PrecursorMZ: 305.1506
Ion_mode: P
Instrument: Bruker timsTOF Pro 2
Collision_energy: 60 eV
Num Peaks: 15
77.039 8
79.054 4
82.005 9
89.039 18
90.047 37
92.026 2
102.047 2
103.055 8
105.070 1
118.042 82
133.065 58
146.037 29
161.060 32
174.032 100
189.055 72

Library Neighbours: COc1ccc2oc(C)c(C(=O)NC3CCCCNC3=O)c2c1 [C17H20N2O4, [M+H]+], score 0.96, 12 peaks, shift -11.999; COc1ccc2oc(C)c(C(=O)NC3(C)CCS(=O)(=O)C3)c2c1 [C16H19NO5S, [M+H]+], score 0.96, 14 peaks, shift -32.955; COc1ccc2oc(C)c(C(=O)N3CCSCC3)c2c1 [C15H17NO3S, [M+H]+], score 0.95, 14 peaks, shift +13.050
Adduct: [M+H]+
Formula: C16H20N2O4
Fragments: 189.055 C11H9O3+, 161.060 C10H9O2+, 146.037 C9H6O2+, 133.065 C9H9O+, 118.042 C8H6O+, 103.055 C8H7+, 82.005 C4H2O2+, 77.039 C6H5+
Smiles: COc1ccc2oc(C)c(C(=O)NCCC(=O)N(C)C)c2c1
